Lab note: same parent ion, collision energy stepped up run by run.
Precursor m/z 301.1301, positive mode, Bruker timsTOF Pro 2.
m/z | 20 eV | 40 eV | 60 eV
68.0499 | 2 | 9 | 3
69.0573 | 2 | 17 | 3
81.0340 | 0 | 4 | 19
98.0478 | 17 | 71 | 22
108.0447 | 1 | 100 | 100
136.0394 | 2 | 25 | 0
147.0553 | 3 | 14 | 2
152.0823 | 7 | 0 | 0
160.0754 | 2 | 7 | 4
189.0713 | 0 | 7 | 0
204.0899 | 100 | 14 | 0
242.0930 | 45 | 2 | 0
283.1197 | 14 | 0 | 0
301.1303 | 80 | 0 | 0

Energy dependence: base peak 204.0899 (C11H12N2O2+) at low CE -> 108.0447 (C6H6NO+) at high CE.
- Adduct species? [M+H]+
- Annotated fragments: 283.1197 C15H15N4O2+, 242.0930 C13H12N3O2+, 204.0899 C11H12N2O2+, 147.0553 C8H7N2O+, 136.0394 C7H6NO2+, 108.0447 C6H6NO+, 98.0478 C4H6N2O+, 81.0340 C5H5O+
- Provide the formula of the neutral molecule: C15H16N4O3
- Putative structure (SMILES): Cc1nnc(COc2ccc(NC(=O)C(C)(C)C#N)cc2)o1
